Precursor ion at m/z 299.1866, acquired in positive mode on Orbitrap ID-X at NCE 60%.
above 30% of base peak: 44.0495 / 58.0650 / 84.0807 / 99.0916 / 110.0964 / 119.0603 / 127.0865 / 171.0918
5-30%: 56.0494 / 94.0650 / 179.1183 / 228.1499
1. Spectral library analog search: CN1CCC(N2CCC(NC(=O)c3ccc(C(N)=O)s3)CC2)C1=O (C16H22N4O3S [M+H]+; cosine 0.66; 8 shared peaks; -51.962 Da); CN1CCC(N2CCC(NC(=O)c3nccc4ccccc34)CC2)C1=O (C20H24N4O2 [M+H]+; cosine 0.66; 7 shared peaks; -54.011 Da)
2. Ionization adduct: [M+H]+
3. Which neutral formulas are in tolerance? C17H22N4O (-0.1 ppm), C13H27FO6 (+0.5 ppm), C17H30S2 (+1.4 ppm), C14H23FN4O2 (-4.0 ppm), C12H22F4N4 (+4.2 ppm); 8 CHNOPSFCl formulas within 5 ppm
4. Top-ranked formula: C17H22N4O
5. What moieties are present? lactam, tertiary amine, pyridine, piperidine
6. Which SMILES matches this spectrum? CN1CCC(N2CCC(c3c[nH]c4ncccc34)CC2)C1=O
